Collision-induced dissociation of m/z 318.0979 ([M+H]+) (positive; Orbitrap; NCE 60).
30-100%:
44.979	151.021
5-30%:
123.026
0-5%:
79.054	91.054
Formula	C17H19NOS2
Smiles	c1cccc(SC)c1C(=O)N1CCC(c2cccs2)CC1
